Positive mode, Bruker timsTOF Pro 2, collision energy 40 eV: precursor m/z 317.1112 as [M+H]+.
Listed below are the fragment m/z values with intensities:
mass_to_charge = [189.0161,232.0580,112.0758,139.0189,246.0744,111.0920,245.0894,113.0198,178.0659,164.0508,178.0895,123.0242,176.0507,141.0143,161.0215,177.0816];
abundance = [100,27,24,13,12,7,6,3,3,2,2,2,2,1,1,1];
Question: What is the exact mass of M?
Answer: 316.1035
Question: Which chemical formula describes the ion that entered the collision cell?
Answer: C14H16F3N2O3+
Question: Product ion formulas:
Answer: 246.0744 C11H11F3NO2+, 232.0580 C10H9F3NO2+, 189.0161 C8H4F3O2+, 139.0189 C7H4FO2+, 112.0758 C6H10NO+
Question: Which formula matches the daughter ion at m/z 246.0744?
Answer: C11H11F3NO2+
Question: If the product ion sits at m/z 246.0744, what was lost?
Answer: C3H5NO
Question: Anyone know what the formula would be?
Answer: C14H15F3N2O3
Question: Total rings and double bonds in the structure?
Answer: 7
Question: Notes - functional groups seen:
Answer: amide, lactam, benzene ring, aryl fluoride
Question: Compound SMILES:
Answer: CN1CCN(C(=O)c2cc(OC(F)F)ccc2F)CCC1=O
